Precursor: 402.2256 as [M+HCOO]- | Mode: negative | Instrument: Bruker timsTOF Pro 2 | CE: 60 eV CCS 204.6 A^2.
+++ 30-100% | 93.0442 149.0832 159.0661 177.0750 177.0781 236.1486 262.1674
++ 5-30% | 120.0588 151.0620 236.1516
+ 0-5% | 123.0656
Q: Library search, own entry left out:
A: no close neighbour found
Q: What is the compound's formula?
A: C18H27N7O
Q: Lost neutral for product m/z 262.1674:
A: C6H8N2O2
Q: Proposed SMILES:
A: CN(C)CC1CC(O)CN1c1cc(NC2CC(c3ncc[nH]3)C2)ncn1
